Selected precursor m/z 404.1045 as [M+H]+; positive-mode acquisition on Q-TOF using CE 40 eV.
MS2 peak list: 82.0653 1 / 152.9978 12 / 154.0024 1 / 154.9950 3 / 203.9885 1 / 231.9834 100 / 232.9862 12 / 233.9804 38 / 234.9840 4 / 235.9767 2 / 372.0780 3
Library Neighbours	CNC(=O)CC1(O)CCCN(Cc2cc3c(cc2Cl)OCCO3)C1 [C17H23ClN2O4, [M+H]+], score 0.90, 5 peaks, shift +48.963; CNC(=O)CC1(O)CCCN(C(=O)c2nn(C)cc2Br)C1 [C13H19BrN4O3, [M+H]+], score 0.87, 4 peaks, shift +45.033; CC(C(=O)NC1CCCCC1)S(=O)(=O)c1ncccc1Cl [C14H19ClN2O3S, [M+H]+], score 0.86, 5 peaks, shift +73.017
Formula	C16H22ClN3O5S
Fragments	372.0780 C15H19ClN3O4S+, 231.9834 C8H7ClNO3S+
Neutral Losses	CH4O (methanol) to 372.0780
Smiles	COC(=O)N1CCC(CNC(=O)c2ccc(Cl)c(NS(C)(=O)=O)c2)CC1
